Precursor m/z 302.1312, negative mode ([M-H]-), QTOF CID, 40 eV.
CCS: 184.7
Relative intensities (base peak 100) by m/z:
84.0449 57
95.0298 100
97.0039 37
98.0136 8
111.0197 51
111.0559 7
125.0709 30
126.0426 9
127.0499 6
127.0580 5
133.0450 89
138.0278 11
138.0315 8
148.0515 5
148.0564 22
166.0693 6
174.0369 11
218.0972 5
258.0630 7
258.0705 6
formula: C16H18FN3O2
smiles: CCc1onc(C)c1NC(=O)NC1CCc2cc(F)ccc21
